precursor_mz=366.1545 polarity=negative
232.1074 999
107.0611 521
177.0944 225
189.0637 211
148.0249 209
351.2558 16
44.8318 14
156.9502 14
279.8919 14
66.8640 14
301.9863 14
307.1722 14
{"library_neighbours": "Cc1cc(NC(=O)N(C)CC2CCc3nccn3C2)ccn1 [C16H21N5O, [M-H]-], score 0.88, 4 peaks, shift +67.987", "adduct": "[M-H]-", "neutral_mass": "367.1620", "candidate_formulas": "C17H20F3N5O (-0.6 ppm), C13H27FN5O2PS (+2.9 ppm), C17H23F2N5S (-6.7 ppm), C9H21F4N7O4 (+7.2 ppm), C19H27Cl2N3 (+9.7 ppm); 63 CHNOPSFCl formulas within 10 ppm", "formula": "C17H20F3N5O", "precursor_ion": "C17H19F3N5O-", "fragments": "232.1074 C10H13F3N3-; 189.0637 C8H8F3N2-; 107.0611 C6H7N2-", "smiles": "Cc1cc(NC(=O)N(C)CC2CCc3nc(C(F)(F)F)cn3C2)ccn1", "instrument": "Bruker timsTOF Pro 2", "collision_energy": "40 eV", "ccs": "199.0"}
